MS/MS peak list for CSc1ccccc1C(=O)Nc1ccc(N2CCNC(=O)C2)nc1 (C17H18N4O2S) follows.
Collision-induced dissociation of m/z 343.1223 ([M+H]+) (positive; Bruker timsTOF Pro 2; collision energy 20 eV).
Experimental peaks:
big peaks, above 30% of base peak:
151.022 315.128 343.122
mid-size peaks, 5-30%:
286.100 317.124
small peaks, below 5%:
153.018 194.064 260.085
CCS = 187.8
